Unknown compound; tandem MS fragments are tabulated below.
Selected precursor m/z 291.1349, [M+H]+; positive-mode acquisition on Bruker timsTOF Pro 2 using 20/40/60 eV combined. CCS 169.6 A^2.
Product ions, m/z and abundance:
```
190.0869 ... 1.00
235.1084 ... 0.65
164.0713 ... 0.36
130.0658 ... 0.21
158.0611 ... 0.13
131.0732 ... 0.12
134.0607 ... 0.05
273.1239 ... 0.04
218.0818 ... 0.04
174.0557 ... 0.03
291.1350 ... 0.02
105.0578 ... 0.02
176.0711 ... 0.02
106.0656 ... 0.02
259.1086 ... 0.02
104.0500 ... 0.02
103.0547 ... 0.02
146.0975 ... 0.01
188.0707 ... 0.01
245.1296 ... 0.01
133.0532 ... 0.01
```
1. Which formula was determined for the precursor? C15H19N2O4+
2. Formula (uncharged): C15H18N2O4
3. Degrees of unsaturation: 8
4. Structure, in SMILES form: CCC(=O)NC1CCc2cc(C(=O)OC)ccc2NC1=O
